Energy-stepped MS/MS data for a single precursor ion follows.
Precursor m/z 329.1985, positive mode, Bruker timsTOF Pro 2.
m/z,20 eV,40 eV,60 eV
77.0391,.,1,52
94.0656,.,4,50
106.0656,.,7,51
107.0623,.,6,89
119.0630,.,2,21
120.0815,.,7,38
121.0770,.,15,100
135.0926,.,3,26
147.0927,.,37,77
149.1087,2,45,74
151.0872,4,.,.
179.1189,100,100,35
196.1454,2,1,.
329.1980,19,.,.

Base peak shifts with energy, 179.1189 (C10H15N2O+) first, then 121.0770 (C7H9N2+) at the top of the ramp.
ADDUCT: [M+H]+
FRAGMENTS: 179.1189 C10H15N2O+; 149.1087 C9H13N2+; 147.0927 C9H11N2+; 135.0926 C8H11N2+; 121.0770 C7H9N2+; 120.0815 C8H10N+; 119.0630 C7H7N2+; 107.0623 C6H7N2+
FORMULA: C18H24N4O2
SMILES: COCCn1ncc2c1C(NC(=O)c1[nH]ccc1C1CC1)CCC2
